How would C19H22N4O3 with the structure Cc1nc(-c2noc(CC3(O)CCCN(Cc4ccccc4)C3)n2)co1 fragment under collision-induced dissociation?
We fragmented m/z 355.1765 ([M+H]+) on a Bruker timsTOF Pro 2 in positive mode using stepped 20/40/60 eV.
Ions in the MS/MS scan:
msms = {
    91.055: 999,
    96.081: 20,
    124.051: 24,
    166.062: 25,
    172.113: 55,
    186.129: 177,
    188.144: 21,
    190.123: 90,
    212.108: 35,
    229.134: 25,
    232.134: 31,
    309.172: 24,
    337.167: 85,
    355.177: 781
}
